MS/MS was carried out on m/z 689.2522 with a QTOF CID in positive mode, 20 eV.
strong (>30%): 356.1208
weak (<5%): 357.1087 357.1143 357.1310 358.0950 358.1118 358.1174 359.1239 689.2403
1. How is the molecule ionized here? [2M+Na]+
2. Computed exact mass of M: 333.1311
3. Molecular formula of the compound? C17H20FN3OS
